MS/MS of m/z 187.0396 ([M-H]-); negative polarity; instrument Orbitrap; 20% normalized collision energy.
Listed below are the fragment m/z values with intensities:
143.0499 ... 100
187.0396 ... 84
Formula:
C11H8O3
Suggested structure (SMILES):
O=C(O)c1ccc2ccccc2c1O
What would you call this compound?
1-Hydroxy-2-naphthoic acid
